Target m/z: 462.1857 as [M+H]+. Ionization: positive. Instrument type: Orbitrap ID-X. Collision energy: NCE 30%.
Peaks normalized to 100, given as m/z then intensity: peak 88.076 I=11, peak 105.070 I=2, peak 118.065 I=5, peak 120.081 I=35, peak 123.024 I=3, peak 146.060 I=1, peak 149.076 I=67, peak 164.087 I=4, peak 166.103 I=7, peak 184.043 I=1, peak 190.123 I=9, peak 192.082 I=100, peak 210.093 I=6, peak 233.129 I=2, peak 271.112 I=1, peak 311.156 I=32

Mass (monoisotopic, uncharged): 461.1785
Which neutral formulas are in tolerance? C23H28FN3O4S (-0.1 ppm), C17H34Cl2FN5O2S (-2.2 ppm), C18H37ClNO6PS (+3.6 ppm), C29H23F4N (+3.8 ppm); 106 CHNOPSFCl formulas within 5 ppm
Elemental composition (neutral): C23H28FN3O4S
Which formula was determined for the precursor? C23H29FN3O4S+
What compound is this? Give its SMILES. O=C(NCc1ccccc1CS(=O)(=O)N1CCOCC1)N1CCCC1c1ccc(F)cc1
